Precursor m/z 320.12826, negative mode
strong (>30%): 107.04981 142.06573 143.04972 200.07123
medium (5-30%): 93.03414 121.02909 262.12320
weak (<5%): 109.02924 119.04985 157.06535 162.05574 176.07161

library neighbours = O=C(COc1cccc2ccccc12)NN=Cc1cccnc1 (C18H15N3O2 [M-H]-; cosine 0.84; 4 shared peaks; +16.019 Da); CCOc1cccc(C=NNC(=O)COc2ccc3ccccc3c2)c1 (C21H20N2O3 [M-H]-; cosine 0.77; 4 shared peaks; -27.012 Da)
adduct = [M-H]-
neutral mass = 321.1365
candidate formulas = C18H21F2NS (-2.3 ppm), C12H20F5NO3 (-2.5 ppm), C20H19NO3 (-3.0 ppm), C13H24NO6P (+4.4 ppm); 20 CHNOPSFCl formulas within 5 ppm
formula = C20H19NO3
fragments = 200.07123 C12H10NO2-; 143.04972 C10H7O-; 142.06573 C10H8N-; 107.04981 C7H7O-; 93.03414 C6H5O-
rdbe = 12
name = N-[2-(3-hydroxyphenyl)ethyl]-2-(naphthalen-2-yloxy)acetamide
smiles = O=C(COc1ccc2ccccc2c1)NCCc1cccc(O)c1
instrument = Orbitrap ID-X
collision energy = NCE 30
